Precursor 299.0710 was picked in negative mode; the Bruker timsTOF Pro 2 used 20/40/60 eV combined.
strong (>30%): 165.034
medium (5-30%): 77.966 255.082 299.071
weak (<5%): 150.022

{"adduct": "[M-H]-", "formula": "C12H16N2O5S", "name": "4-{[(morpholine-4-sulfonyl)amino]methyl}benzoic acid", "smiles": "O=C(O)c1ccc(CNS(=O)(=O)N2CCOCC2)cc1"}
